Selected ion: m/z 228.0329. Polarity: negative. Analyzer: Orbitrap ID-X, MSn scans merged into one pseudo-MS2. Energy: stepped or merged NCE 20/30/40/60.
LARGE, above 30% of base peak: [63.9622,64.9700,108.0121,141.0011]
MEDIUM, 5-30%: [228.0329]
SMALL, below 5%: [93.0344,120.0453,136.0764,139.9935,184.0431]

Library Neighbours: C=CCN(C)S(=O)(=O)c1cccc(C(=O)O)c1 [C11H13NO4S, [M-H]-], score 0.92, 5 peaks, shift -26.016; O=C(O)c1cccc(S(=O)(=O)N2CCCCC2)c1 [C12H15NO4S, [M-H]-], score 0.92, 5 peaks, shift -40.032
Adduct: [M-H]-
Neutral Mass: 229.0409
Candidate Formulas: C10H4FN5O (+0.8 ppm), C6H9F2NO6 (+1.7 ppm), C7H13F2NOS2 (-2.1 ppm), C9H11NO4S (-3.1 ppm), C7H5F2N5O2 (-4.2 ppm); 7 CHNOPSFCl formulas within 5 ppm
Formula: C9H11NO4S
Fragments: 141.0011 C6H5O2S-, 108.0121 C2H6NO2S-, 64.9700 HO2S-, 63.9622 O2S-
Smiles: CN(C)S(=O)(=O)c1cccc(C(=O)O)c1
